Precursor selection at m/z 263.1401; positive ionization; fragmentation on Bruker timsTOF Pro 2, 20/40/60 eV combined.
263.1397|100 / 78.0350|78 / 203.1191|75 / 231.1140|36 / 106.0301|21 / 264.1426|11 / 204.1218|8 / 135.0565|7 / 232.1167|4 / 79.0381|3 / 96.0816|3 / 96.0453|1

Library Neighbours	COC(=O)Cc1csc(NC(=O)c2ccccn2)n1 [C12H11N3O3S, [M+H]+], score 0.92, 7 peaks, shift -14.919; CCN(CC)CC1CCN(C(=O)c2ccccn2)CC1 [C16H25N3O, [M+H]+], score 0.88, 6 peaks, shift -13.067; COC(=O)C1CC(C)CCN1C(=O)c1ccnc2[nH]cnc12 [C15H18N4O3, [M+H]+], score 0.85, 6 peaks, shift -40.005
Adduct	[M+H]+
Candidate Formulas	C7H18N8OS (+1.5 ppm), C14H18N2O3 (+4.1 ppm), C14H18F4 (-6.3 ppm), C9H16F2N6O (-9.7 ppm); 13 CHNOPSFCl formulas within 10 ppm
Formula	C14H18N2O3
Fragments	231.1140 C13H15N2O2+, 203.1191 C12H15N2O+, 135.0565 C7H7N2O+, 106.0301 C6H4NO+, 78.0350 C5H4N+
Neutral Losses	CH4O (methanol) to 231.1140
Groups	ester; amide; methoxy; pyridine; piperidine
Smiles	COC(=O)C1CCN(C(=O)c2ccccn2)CC1C
Name	methyl 3-methyl-1-(pyridine-2-carbonyl)piperidine-4-carboxylate
